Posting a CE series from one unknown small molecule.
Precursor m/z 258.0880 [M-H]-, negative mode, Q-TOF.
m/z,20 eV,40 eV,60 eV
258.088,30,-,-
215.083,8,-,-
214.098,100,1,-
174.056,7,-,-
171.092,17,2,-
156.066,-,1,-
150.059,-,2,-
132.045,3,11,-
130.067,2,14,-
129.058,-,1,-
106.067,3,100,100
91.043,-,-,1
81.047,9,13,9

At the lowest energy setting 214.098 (C12H12N3O-) is the base peak; at the highest, 106.067 (C7H8N-) is.
FORMULA	C13H13N3O3
SMILES	Cc1cc(C(=O)Nc2ccc(C(=O)O)c(C)c2)n[nH]1
